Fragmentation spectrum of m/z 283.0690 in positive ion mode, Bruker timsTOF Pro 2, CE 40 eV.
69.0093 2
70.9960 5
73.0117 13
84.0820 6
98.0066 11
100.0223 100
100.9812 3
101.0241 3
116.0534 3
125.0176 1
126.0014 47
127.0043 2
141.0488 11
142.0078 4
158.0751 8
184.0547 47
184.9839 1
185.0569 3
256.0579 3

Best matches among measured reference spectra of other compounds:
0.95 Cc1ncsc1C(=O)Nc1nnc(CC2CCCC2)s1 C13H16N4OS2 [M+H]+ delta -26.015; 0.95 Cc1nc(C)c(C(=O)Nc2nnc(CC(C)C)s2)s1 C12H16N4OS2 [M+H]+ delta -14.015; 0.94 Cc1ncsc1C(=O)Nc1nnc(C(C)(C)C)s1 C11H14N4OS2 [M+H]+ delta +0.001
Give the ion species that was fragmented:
[M+H]+
Candidate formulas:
C9H15ClN2O6 (-0.5 ppm), C11H14N4OS2 (+2.9 ppm), C12H15N2O2PS (+9.0 ppm); 47 CHNOPSFCl formulas within 10 ppm
Give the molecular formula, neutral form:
C11H14N4OS2
What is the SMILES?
Cc1ncsc1C(=O)Nc1nnc(CC(C)C)s1
